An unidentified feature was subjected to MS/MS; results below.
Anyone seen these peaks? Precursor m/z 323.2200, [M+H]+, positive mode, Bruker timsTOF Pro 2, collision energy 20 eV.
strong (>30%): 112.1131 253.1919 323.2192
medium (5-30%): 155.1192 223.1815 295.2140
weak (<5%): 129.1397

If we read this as [M+H]+, the neutral should be 323.2200 - 1.0073 = 322.2127 Da.
How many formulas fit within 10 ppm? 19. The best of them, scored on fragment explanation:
C12H27FN6O3 -0.4 ppm, 100%
C13H31N4O3P -2.0 ppm, 96%
C15H26N6O2 +3.1 ppm, 100%
C10H27ClN10 +5.8 ppm, 90%
Coverage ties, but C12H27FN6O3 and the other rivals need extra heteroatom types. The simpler C15H26N6O2 is right (+3.1 ppm; RDBE 6).
Going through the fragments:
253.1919 C14H25N2O2+, loss of CH2N4
223.1815 C13H23N2O+, loss of C2H4N4O
155.1192 C8H15N2O+, loss of C7H12N4O
112.1131 C7H14N+, loss of C8H13N5O2
Putative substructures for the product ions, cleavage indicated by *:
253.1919 *C1(CC(=O)NCC2CCC(C)N2C)CCOCC1
155.1192 *C(=O)NCC1CCC(C)N1C
112.1131 *CC1CCC(C)N1C
These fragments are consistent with N-{[(2S,5S)-1,5-dimethylpyrrolidin-2-yl]methyl}-2-[4-(1H-1,2,3,4-tetrazol-1-yl)oxan-4-yl]acetamide, C15H26N6O2 (CC1CCC(CNC(=O)CC2(n3cnnn3)CCOCC2)N1C).
